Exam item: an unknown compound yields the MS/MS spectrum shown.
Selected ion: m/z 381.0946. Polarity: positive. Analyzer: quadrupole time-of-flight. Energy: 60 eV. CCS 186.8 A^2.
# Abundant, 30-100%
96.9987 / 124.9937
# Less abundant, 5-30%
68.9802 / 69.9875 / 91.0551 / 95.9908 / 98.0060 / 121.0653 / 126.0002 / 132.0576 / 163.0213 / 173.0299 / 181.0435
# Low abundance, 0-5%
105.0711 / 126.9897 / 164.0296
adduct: [M+H]+
formula: C17H20N2O4S2
smiles: c1(COc2ccc(C)cc2)nc(C(=O)N(C)C2CCS(=O)(=O)C2)cs1
